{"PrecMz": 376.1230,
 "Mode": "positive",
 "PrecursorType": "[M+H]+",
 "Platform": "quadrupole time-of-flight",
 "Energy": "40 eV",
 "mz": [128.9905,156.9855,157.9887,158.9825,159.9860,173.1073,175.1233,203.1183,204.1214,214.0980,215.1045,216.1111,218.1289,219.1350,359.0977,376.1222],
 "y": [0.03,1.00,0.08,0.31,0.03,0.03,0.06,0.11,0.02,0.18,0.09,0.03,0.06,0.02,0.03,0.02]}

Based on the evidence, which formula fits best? C19H19ClFN3O2
Connectivity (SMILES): NC(=O)c1ccc(N2CCCCC2)c(NC(=O)c2ccc(Cl)cc2F)c1
